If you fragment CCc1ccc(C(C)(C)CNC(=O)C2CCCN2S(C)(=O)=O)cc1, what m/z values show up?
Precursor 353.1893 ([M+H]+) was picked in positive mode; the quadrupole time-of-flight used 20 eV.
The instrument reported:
mass & Rel. Int. & ion \\
70.066 & 15 & C4H8N+ \\
97.076 & 2 & C5H9N2+ \\
119.086 & 19 & C9H11+ \\
148.043 & 100 & C5H10NO2S+ \\
161.133 & 58 & C12H17+ \\
193.065 & 42 &  \\
247.111 & 20 & C10H19N2O3S+ \\
353.190 & 58 & C18H29N2O3S+ \\
